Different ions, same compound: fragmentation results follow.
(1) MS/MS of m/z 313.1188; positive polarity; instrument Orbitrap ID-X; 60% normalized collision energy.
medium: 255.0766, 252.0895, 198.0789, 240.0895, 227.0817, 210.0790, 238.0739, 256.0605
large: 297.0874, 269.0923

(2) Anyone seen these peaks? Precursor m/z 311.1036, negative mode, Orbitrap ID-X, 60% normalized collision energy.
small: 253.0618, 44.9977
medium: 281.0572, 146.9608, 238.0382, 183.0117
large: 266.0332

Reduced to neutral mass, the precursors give 312.1115 from 313.1188 as [M+H]+, 312.1109 from 311.1036 as [M-H]-.
What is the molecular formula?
C17H16N2O4
List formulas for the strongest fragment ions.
from the [M+H]+ precursor, 297.0874 C16H13N2O4+; 269.0923 C15H13N2O3+; 255.0766 C14H11N2O3+; 252.0895 C15H12N2O2+; 240.0895 C14H12N2O2+
Assigned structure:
COc1ccc(-c2nc3ccc(NC(C)=O)cc3o2)cc1OC
Identify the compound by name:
N-[2-(3,4-dimethoxyphenyl)-1,3-benzoxazol-6-yl]acetamide
